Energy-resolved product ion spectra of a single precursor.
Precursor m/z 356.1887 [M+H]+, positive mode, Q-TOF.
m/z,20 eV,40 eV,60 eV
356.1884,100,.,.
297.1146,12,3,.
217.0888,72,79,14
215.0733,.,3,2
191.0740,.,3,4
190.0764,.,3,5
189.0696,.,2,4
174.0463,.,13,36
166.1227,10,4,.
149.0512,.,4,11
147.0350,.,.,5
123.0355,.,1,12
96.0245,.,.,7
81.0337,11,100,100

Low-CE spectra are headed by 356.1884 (C19H23FN5O+); high-CE spectra are headed by 81.0337 (C5H5O+).
1. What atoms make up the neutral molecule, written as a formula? C19H22FN5O
2. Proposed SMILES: CC(C)N(CCNc1ccnc(-c2ccc(F)cn2)n1)Cc1ccco1
